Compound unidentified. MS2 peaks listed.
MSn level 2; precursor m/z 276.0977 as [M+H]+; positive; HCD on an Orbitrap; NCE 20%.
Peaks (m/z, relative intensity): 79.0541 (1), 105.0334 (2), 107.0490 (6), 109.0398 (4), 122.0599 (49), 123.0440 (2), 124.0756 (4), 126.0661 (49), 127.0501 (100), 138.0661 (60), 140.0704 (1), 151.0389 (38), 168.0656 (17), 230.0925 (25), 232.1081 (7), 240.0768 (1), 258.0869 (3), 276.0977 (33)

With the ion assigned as [M+H]+, the free molecule has mass 276.0977 - 1.0073 = 275.0904.
Tolerance 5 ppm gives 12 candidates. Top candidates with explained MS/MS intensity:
C11H15F2N3OS +0.1 ppm, 63%
C13H13N3O4 -0.7 ppm, 100%
C8H14ClN7O2 +2.4 ppm, 91%
C6H19ClN5O3P -3.6 ppm, 42%
C10H14FN3O5 -4.8 ppm, 90%
Chosen: C13H13N3O4. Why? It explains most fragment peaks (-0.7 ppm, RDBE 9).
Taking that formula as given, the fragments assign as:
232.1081 C12H14N3O2+, loss of carbon dioxide (CO2)
230.0925 C12H12N3O2+, loss of formic acid (or H2O + CO) (CH2O2)
168.0656 C8H10NO3+, loss of C5H4N2O
151.0389 C8H7O3+, loss of C5H7N3O
138.0661 C6H8N3O+, loss of C7H6O3
126.0661 C5H8N3O+, loss of C8H6O3
124.0756 C7H10NO+, loss of C6H4N2O3
122.0599 C7H8NO+, loss of C6H6N2O3
107.0490 C7H7O+, loss of C6H7N3O3
Best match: O=C(c1cnc(C)[nH]1)N1CCc2occc2C1C(=O)O [C13H13N3O4]
